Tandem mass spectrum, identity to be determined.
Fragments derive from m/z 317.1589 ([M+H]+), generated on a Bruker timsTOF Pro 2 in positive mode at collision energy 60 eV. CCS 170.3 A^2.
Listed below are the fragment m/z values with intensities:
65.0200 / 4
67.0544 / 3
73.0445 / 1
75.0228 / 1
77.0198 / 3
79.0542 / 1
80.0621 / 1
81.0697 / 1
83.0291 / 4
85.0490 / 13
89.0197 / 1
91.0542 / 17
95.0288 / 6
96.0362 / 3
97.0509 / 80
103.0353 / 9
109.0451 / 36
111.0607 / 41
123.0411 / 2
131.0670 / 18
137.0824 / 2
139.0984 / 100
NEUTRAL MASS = 316.1511
PRECURSOR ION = C14H20F3N4O+
FRAGMENTS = 139.0984 C6H11N4+; 131.0670 C7H9F2+; 111.0607 C7H8F+; 109.0451 C7H6F+; 103.0353 C5H5F2+; 97.0509 C3H5N4+; 91.0542 C7H7+; 65.0200 C2H3F2+
FORMULA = C14H19F3N4O
RDBE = 6
GROUPS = amide; trifluoromethyl
SMILES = CC1CN(C(=O)C2CCCC(C(F)(F)F)C2)c2ncnn2C1
